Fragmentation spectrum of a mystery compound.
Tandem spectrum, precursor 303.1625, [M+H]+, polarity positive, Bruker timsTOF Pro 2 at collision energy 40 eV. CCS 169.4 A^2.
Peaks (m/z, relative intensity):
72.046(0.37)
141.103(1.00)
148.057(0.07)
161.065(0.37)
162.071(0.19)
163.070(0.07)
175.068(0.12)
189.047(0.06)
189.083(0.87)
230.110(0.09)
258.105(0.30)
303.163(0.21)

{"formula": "C16H19FN4O", "groups": "aniline nitrogen, urea, benzene ring, pyridine, piperazine, aryl fluoride", "smiles": "c1cc2c(N3CCN(C(=O)N(C)C)CC3)ccnc2cc1F"}
